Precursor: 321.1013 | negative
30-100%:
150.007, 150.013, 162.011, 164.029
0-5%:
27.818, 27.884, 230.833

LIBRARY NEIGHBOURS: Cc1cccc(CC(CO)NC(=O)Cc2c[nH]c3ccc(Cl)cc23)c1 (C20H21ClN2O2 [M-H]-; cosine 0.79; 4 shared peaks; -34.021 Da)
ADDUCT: [M-H]-
FORMULA: C16H19ClN2O3
PRECURSOR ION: C16H18ClN2O3-
FRAGMENTS: 162.011 C9H5ClN-, 150.013 C8H5ClN-
SMILES: O=C(Cc1c[nH]c2ccc(Cl)cc12)NCC1(O)CCOCC1
INSTRUMENT: Bruker timsTOF Pro 2
COLLISION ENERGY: 60 eV
CCS: 195.2
